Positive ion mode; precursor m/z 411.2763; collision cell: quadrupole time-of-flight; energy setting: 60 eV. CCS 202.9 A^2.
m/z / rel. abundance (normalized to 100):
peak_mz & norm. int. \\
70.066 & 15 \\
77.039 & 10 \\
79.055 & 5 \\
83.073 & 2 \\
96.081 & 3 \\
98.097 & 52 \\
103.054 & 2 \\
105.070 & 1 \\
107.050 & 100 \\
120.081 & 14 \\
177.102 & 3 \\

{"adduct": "[M+H]+", "formula": "C24H34N4O2", "fragments": "120.081 C8H10N+, 107.050 C7H7O+, 98.097 C6H12N+, 77.039 C6H5+, 70.066 C4H8N+", "diagnostic_ions": "77.039 = phenyl", "smiles": "CN1CCC(N(C)CC(NC(=O)N(C)Cc2cccc(O)c2)c2ccccc2)CC1"}
